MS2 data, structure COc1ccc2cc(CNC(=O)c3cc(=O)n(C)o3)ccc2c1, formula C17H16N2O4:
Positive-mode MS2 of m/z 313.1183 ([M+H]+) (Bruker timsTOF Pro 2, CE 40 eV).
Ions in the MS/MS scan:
intense [30-100%]: 171.0809
moderate [5-30%]: 128.0624 / 156.0578
CCS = 187.8
